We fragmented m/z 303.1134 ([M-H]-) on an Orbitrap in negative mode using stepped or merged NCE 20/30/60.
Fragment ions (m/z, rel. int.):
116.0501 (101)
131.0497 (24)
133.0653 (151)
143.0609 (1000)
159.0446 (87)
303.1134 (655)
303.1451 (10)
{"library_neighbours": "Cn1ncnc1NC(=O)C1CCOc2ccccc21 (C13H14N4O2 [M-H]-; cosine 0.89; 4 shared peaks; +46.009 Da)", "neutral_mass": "304.1212", "candidate_formulas": "C19H16N2O2 (-1.6 ppm), C10H22ClFN2O5 (+1.8 ppm), C12H21FN4S2 (+5.0 ppm); 21 CHNOPSFCl formulas within 5 ppm", "formula": "C19H16N2O2", "rdbe": "13", "name": "N-(quinolin-3-yl)-3,4-dihydro-2H-1-benzopyran-4-carboxamide", "smiles": "O=C(Nc1cnc2ccccc2c1)C1CCOc2ccccc21"}
